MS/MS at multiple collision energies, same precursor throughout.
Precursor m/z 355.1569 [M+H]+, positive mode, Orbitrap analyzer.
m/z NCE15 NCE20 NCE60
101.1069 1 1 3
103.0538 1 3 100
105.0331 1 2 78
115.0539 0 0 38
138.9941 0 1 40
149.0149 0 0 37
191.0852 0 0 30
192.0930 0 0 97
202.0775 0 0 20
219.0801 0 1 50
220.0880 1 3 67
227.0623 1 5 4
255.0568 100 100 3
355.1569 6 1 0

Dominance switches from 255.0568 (C16H12ClO+) to 103.0538 (C8H7+) across the collision energy range.
Question: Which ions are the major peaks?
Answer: 255.0568 C16H12ClO+, 220.0880 C13H15ClN+, 219.0801 C16H11O+, 202.0775 C16H10+, 192.0930 C15H12+, 191.0852 C15H11+, 149.0149 C9H6Cl+, 138.9941 C7H4ClO+
Question: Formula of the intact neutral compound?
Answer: C21H23ClN2O
Question: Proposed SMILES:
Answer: CN1CCN(C2=C(c3ccccc3)CCOc3cc(Cl)ccc32)CC1
